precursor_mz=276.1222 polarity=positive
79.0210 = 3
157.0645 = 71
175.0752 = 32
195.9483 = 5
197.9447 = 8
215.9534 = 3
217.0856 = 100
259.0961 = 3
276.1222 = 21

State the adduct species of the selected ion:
[M+NH4]+
Formula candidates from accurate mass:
C15H14O4 (-3.2 ppm), C6H16FN4O4P (-3.7 ppm), C7H16ClFN4O3 (-4.3 ppm); 13 CHNOPSFCl formulas within 5 ppm
Anyone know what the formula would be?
C15H14O4
Which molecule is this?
Acetomenaphthone
Top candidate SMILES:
CC(=O)Oc1cc(C)c(OC(C)=O)c2ccccc12
Which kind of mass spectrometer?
Orbitrap ID-X
Collision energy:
15% (normalized)
